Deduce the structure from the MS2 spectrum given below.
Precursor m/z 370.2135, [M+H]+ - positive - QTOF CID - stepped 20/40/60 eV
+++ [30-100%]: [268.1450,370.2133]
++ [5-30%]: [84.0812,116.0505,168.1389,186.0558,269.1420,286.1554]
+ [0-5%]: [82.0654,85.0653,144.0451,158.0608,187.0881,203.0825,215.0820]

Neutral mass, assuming [M+H]+: 370.2135 - 1.0073 = 369.2062 Da.
Against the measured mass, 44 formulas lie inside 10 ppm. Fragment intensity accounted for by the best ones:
C21H27N3O3 +2.7 ppm, 100%
C15H28N7O2P +5.5 ppm, 86%
C14H24FN9O2 +6.8 ppm, 86%
C14H32FN5OS2 +8.1 ppm, 89%
Fragment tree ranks C21H27N3O3 first (+2.7 ppm, RDBE 10).
Assigned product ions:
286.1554 C16H20N3O2+, loss of C5H8O
268.1450 C16H18N3O+, loss of C5H10O2
203.0825 C11H11N2O2+, loss of C10H17NO
186.0558 C11H8NO2+, loss of C10H20N2O
168.1389 C10H18NO+, loss of C11H10N2O2
116.0505 C8H6N+, loss of C13H22N2O3
84.0812 C5H10N+, loss of C16H18N2O3; tetrahydropyridinium (piperidine type)
82.0654 C5H8N+, loss of C16H20N2O3
Give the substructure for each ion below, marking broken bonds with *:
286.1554 *N1CCC(NC(=O)c2nc(-c3ccccc3)oc2C)CC1
203.0825 *NC(=O)c1nc(-c2ccccc2)oc1C
186.0558 *C(=O)c1nc(-c2ccccc2)oc1C
168.1389 *C1CCN(C(=O)C(C)(C)C)CC1
Identified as Cc1oc(-c2ccccc2)nc1C(=O)NC1CCN(C(=O)C(C)(C)C)CC1 (molecular formula C21H27N3O3).
